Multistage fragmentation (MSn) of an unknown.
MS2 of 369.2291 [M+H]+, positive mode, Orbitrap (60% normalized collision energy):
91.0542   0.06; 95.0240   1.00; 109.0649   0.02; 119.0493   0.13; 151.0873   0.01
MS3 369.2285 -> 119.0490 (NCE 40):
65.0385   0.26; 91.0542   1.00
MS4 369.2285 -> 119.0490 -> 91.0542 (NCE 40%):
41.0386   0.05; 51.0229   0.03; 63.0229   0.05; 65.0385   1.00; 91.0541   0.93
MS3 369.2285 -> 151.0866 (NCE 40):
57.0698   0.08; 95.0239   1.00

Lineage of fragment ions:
C21H29N4O2+ -(C13H22N4O)-> C8H7O+ -(CO)-> C7H7+
C21H29N4O2+ -(C13H18N2O)-> C8H11N2O+
Q: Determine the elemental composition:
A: C21H28N4O2
Q: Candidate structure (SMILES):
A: c1(C)ccccc1C(=O)NC1CCN(C(=O)c2cnn(C(C)(C)C)c2)CC1
